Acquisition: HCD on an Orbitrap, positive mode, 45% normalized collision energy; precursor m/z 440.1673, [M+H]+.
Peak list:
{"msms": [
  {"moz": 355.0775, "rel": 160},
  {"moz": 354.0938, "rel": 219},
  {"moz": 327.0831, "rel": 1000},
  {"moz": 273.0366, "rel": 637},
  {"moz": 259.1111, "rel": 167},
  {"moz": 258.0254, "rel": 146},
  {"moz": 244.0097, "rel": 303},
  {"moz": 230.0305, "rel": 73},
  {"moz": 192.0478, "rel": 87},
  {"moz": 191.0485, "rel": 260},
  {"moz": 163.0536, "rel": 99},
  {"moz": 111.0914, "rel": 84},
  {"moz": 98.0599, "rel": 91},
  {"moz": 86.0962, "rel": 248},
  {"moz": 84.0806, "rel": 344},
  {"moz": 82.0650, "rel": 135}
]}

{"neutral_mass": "439.1599", "precursor_ion": "C20H30N3O4S2+", "fragments": "327.0831 C14H19N2O3S2+; 244.0097 C9H10NO3S2+; 191.0485 C6H11N2O3S+; 86.0962 C5H12N+; 84.0806 C5H10N+", "diagnostic_ions": "84.0806 = tetrahydropyridinium (piperidine type)", "formula": "C20H29N3O4S2", "rdbe": "8", "groups": "amide, sulfonamide, piperidine, pyrrolidine, thiophene", "smiles": "C1CCN(C(=O)c2csc(S(=O)(=O)N3CCC(C(=O)NC4CCCC4)CC3)c2)C1", "name": "N-CYCLOPENTYL-1-{[4-(PYRROLIDINE-1-CARBONYL)THIOPHEN-2-YL]SULFONYL}PIPERIDINE-4-CARBOXAMIDE"}
